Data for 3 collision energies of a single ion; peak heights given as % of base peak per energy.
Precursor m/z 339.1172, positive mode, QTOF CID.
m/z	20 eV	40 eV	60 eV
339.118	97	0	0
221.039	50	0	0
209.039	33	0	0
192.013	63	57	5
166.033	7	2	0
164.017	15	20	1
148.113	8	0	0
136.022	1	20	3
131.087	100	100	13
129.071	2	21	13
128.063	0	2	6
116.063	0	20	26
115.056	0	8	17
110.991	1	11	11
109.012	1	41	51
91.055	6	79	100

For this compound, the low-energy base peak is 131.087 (C10H11+) and the high-energy base peak is 91.055 (C7H7+).
ADDUCT: [M+H]+
FORMULA: C19H18N2O2S
SMILES: O=C(Cc1coc(-c2cccs2)n1)NCC1CC1c1ccccc1
NAME: N-[(2-phenylcyclopropyl)methyl]-2-[2-(thiophen-2-yl)-1,3-oxazol-4-yl]acetamide
